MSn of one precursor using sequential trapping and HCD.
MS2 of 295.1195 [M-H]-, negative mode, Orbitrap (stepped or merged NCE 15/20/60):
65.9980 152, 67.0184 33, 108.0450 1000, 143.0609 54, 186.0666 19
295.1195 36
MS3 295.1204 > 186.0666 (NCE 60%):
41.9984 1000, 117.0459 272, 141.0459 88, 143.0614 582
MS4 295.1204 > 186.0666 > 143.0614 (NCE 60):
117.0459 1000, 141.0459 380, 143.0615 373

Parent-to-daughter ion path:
C16H15N4O2- -(C6H7NO)-> C10H8N3O- -(CHNO)-> C9H7N2-
Proposed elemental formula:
C16H16N4O2
Structure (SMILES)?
CC(NC(=O)c1cc(C2CC2)on1)c1nc2ccccc2[nH]1
